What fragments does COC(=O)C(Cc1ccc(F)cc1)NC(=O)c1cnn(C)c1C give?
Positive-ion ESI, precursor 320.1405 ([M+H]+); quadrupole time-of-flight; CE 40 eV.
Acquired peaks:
96.069	205	C5H8N2+
97.076	430	C5H9N2+
123.056	999
138.072	163	C8H9FN+
139.055	91	C8H8FO+
146.040	157	C9H5FN+
164.051	90	C9H7FNO+
260.119	214	C14H15FN3O+
